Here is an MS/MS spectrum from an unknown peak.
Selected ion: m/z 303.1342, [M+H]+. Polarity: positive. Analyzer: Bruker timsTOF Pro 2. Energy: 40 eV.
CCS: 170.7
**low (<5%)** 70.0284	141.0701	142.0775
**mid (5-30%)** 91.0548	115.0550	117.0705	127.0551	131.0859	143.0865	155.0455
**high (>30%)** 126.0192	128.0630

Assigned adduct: [M+H]+. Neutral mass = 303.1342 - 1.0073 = 302.1269 Da.
A 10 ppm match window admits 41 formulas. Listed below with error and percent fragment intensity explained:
C16H18N2O4 +0.9 ppm, 100%
C10H19N6O3P +4.3 ppm, 96%
C9H15FN8O3 +6.0 ppm, 100%
Parsimony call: C16H18N2O4 (+0.9 ppm, RDBE 9) beats C9H15FN8O3, which covers the fragments equally but needs more heteroatom kinds.
Explaining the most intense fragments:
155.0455 C6H7N2O3+, loss of C10H12O
143.0865 C11H11+, loss of C5H8N2O4
131.0859 C10H11+, loss of C6H8N2O4
128.0630 C10H8+, loss of C6H11N2O4
127.0551 C10H7+, loss of C6H12N2O4
126.0192 C5H4NO3+, loss of C11H15NO
117.0705 C9H9+, loss of C7H10N2O4
115.0550 C9H7+, loss of C7H12N2O4
91.0548 C7H7+, loss of C9H12N2O4; benzyl/tropylium
Explained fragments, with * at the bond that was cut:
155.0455 *CNC(=O)c1cc(OC)no1
126.0192 *C(=O)c1cc(OC)no1
91.0548 *C(*)c1ccccc1
Structure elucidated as COc1cc(C(=O)NCC2CCOC2c2ccccc2)on1; its formula is C16H18N2O4.
